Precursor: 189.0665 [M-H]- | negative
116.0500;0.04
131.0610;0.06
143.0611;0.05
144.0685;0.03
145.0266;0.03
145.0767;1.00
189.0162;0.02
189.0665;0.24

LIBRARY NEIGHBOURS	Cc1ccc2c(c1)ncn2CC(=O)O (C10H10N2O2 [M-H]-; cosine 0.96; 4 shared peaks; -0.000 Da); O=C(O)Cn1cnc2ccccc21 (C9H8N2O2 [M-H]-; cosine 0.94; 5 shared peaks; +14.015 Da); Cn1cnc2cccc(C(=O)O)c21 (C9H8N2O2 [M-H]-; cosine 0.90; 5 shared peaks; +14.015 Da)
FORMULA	C10H10N2O2
SMILES	Cc1ccc2ncn(CC(=O)O)c2c1
NAME	2-(6-methyl-1H-1,3-benzodiazol-1-yl)acetic acid
INSTRUMENT	Orbitrap ID-X
COLLISION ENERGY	stepped or merged NCE 15/20/60
